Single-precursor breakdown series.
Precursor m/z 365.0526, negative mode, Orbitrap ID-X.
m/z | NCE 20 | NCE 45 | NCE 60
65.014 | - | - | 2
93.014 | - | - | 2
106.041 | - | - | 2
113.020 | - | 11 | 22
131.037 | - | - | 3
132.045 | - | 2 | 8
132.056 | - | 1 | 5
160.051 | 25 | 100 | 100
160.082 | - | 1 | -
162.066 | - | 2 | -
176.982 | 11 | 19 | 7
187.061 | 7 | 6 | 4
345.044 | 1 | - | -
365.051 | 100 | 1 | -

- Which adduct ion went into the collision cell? [M-H]-
- Assigned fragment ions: 113.020 C6H3F2-
- Anyone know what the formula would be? C15H12F2N4O3S
- Structure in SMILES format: O=c1c2c(nc3cc[nH]n13)CCN(S(=O)(=O)c1cc(F)cc(F)c1)C2
